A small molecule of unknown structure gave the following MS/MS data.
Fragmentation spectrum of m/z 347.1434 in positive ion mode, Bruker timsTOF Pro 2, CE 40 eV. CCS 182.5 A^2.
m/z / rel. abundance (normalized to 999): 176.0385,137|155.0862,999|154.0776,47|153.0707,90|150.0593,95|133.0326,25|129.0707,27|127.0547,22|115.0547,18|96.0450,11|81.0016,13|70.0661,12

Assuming [M+H]+, what neutral mass results? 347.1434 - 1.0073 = 346.1361 Da.
79 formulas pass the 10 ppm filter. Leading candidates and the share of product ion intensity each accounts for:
C18H20ClFN4 +0.2 ppm, 100%
C13H17F3N6O2 -1.1 ppm, 100%
C16H16F2N6O +2.2 ppm, 100%
C18H22N2O3S +2.9 ppm, 100%
Fragment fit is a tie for C18H22N2O3S and C18H20ClFN4. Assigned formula C18H22N2O3S (+2.9 ppm, RDBE 9).
Identify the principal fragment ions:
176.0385 C6H10NO3S+, loss of C12H13N
155.0862 C12H11+, loss of C6H12N2O3S
154.0776 C12H10+, loss of C6H13N2O3S
153.0707 C12H9+, loss of C6H14N2O3S
150.0593 C5H12NO2S+, loss of C13H11NO
Annotation: CC(NC(=O)N1CCC(S(C)(=O)=O)C1)c1ccc2ccccc2c1, C18H22N2O3S
